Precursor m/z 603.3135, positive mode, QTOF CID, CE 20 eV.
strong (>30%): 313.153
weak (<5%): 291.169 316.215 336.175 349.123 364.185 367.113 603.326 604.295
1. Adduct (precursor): [2M+Na]+
2. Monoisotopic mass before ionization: 290.1630
3. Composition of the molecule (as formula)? C16H22N2O3
4. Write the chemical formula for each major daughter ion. 313.153 C16H22N2NaO3+
5. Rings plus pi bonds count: 7
